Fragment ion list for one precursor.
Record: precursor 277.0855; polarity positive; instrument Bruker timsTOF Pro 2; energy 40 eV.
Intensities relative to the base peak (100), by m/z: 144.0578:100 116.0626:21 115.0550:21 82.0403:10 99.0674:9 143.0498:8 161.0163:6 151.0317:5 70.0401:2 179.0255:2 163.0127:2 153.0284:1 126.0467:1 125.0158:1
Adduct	[M+H]+
Neutral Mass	276.0778
Precursor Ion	C13H14ClN4O+
Fragments	161.0163 C10H6Cl+, 151.0317 C9H8Cl+, 143.0498 C10H7O+, 116.0626 C9H8+, 115.0550 C9H7+, 99.0674 C3H7N4+, 82.0403 C3H4N3+
Formula	C13H13ClN4O
Rdbe	9
Groups	amide, benzene ring, aryl chloride
Smiles	O=C(NCc1nnc[nH]1)C1CC1c1ccc(Cl)cc1
